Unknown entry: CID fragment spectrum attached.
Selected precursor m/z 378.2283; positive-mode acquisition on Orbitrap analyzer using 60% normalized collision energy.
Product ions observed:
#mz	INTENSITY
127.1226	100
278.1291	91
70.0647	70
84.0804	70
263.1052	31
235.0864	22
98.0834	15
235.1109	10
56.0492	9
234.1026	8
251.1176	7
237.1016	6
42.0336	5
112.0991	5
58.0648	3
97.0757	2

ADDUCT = [M+H]+
FRAGMENTS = 278.1291 C17H16N3O+; 127.1226 C7H15N2+; 70.0647 C4H8N+
FORMULA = C22H27N5O
SMILES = COc1ccc(-c2nc(NCCN3CCN(C)CC3)c3ccccc3n2)cc1
NAME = 2-(4-methoxyphenyl)-N-[2-(4-methylpiperazin-1-yl)ethyl]quinazolin-4-amine
